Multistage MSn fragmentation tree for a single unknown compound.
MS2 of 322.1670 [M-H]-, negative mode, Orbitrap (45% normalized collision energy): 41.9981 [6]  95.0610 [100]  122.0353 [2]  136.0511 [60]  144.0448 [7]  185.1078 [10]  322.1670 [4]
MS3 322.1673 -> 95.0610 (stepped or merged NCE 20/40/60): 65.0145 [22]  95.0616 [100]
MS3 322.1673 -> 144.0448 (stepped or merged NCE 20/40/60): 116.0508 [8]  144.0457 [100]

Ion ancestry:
C18H20N5O- -(C13H13N3O)-> C5H7N2-
1. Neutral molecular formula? C18H21N5O
2. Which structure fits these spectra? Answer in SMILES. Cc1cc(C)n(Cc2cccc(C(=O)Nc3c(C)n[nH]c3C)c2)n1
